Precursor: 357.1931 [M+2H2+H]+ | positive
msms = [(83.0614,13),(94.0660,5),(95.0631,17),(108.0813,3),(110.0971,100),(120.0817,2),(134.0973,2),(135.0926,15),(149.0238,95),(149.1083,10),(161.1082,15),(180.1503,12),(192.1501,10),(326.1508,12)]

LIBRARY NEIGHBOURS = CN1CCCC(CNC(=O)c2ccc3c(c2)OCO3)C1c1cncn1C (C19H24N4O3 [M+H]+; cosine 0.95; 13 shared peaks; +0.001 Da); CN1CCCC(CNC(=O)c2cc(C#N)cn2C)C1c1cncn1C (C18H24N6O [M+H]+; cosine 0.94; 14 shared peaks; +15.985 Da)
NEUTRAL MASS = 352.1554
FORMULA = C18H25ClN2O3
FRAGMENTS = 161.1082 C10H13N2+, 110.0971 C7H12N+, 83.0614 C4H7N2+
GROUPS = methoxy; urea; benzene ring; aryl chloride
SMILES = COC(CNC(=O)N1CCOCC2(CCC2)C1)c1cccc(Cl)c1
INSTRUMENT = Bruker timsTOF Pro 2
COLLISION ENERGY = 40 eV
CCS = 187.8
